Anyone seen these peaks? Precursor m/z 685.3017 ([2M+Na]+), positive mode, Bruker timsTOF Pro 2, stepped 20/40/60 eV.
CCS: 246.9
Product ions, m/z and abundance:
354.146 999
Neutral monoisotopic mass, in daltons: 331.1557
Give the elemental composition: C15H18FN7O
Propose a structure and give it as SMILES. Cc1nnnn1-c1cc(NCc2nc(CC(C)C)no2)ccc1F
